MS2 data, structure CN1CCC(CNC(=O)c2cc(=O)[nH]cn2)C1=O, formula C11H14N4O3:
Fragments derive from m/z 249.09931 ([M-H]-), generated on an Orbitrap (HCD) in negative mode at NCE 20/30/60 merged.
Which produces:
- large (above 30% of base peak): 95.02451 [C4H3N2O-]; 138.03059 [C5H4N3O2-]; 249.09939 [C11H13N4O3-]
- medium (5-30%): 41.99804 [CNO-]
- small (below 5%): 41.00279 [C2HO-]
